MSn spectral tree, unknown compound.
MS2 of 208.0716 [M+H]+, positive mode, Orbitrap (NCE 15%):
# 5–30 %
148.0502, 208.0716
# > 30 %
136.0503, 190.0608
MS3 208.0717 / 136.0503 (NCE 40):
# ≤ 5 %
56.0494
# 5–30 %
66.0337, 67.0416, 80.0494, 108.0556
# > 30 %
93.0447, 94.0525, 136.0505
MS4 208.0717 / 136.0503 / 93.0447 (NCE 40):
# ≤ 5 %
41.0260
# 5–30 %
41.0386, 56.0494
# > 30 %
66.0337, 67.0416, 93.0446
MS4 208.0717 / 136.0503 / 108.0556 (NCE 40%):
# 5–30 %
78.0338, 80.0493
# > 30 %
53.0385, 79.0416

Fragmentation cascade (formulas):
C9H10N3O3+, minus C3H4O2 gives C6H6N3O+, minus CHNO gives C5H5N2+
C9H10N3O3+, minus C3H4O2 gives C6H6N3O+, minus CO gives C5H6N3+
Question: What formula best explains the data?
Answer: C9H9N3O3
Question: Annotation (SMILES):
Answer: O=C(O)CCn1nc2ccccn2c1=O
